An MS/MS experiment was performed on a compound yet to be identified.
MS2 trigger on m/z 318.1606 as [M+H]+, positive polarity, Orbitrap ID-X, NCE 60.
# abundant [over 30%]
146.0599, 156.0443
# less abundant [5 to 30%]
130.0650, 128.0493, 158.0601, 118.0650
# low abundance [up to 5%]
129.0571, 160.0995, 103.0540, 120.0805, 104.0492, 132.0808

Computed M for [M+H]+: 318.1606 - 1.0073 = 317.1533
Mass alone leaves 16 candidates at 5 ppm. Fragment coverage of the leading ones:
C20H19N3O +1.6 ppm, 100%
C17H20FN3O2 -2.0 ppm, 100%
C18H24NO2P -3.6 ppm, 99%
Equal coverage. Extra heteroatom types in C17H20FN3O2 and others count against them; C20H19N3O stands (+1.6 ppm, RDBE 13).
What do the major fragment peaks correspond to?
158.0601 C10H8NO+, loss of C10H12N2
156.0443 C10H6NO+, loss of C10H14N2
146.0599 C9H8NO+, loss of C11H12N2
130.0650 C9H8N+, loss of C11H12N2O
128.0493 C9H6N+, loss of C11H14N2O
Identified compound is (isoquinolin-4-yl)(4-phenylpiperazin-1-yl)methanone; C20H19N3O; O=C(c1cncc2ccccc12)N1CCN(c2ccccc2)CC1
Isomers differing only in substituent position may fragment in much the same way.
